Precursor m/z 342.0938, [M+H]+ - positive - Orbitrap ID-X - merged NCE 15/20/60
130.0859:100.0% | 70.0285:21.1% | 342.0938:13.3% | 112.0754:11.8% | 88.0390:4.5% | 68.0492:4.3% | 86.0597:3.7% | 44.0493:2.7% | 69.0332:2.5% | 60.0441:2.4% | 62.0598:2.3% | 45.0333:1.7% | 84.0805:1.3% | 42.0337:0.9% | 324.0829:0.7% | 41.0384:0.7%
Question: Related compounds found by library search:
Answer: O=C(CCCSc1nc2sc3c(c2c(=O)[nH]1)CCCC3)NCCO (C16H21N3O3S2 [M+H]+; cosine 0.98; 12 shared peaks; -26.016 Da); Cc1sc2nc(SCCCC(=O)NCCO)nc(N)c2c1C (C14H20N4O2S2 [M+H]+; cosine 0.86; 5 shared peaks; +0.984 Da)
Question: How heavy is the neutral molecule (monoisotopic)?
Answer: 341.0868
Question: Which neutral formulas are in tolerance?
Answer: C14H19N3O3S2 (-0.8 ppm), C11H17F2N3O5S (+2.4 ppm), C10H19ClF3NO6 (+3.6 ppm); 40 CHNOPSFCl formulas within 5 ppm
Question: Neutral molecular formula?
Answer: C14H19N3O3S2
Question: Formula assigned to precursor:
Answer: C14H20N3O3S2+
Question: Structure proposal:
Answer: Cc1sc2nc(SCCCC(=O)NCCO)[nH]c(=O)c2c1C
